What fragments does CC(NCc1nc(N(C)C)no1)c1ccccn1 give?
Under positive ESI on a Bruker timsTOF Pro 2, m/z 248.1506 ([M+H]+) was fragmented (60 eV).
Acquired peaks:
77.0393	5
78.0345	60
79.0547	3
80.0499	2
106.0660	100
Ion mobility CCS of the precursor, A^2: 153.8
